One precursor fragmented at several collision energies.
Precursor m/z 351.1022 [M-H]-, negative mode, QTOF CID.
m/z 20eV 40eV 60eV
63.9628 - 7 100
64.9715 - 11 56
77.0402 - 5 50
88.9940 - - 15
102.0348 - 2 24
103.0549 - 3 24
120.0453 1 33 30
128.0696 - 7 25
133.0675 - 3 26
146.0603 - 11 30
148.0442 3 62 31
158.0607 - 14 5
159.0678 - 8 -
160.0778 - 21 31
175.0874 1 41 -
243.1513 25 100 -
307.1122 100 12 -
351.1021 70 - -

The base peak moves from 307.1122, C15H19N2O3S-, at the lowest energy to 63.9628, O2S-, at the highest.
Elemental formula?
C16H20N2O5S
Connectivity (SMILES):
O=C(O)C1CCCN(S(=O)(=O)C2CN(C(=O)c3ccccc3)C2)C1
